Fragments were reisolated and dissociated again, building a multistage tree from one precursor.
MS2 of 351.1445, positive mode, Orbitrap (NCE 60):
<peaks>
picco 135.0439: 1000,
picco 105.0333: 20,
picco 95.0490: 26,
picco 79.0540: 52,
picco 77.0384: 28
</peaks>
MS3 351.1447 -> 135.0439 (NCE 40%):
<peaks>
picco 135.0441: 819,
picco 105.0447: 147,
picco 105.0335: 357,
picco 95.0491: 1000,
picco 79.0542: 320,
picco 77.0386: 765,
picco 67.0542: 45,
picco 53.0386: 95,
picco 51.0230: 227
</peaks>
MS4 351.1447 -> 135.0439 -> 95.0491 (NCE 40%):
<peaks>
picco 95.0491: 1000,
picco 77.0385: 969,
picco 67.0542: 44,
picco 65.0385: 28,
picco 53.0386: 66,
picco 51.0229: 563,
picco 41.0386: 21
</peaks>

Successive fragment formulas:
C19H19N4O3+ -(C11H12N4O)-> C8H7O2+ -(C2O)-> C6H7O+
Q: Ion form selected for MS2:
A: [M+H]+
Q: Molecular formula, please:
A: C19H18N4O3
Q: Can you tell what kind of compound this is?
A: Organoheterocyclic compounds > Diazines > Pyrimidines and pyrimidine derivatives
Q: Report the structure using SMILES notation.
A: COc1cccc(-c2cc(NCc3ccc4c(c3)OCO4)nc(N)n2)c1
